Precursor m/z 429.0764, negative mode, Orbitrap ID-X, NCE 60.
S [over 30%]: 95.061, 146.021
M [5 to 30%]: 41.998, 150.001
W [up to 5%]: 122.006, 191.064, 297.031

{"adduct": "[M+Cl]-", "neutral_mass": "394.1075", "candidate_formulas": "C18H17F3N4OS (-1.3 ppm), C13H12F2N10O3 (+2.1 ppm), C13H21F3O10 (-4.3 ppm); 96 CHNOPSFCl formulas within 5 ppm", "formula": "C18H17F3N4OS", "fragments": "41.998 CNO-", "diagnostic_ions": "41.998 = cyanate", "groups": "amide, pyridine, thiophene, pyrazole, trifluoromethyl", "smiles": "Cc1cc(C)n(C(CNC(=O)c2ccc(C(F)(F)F)nc2)c2ccsc2)n1"}
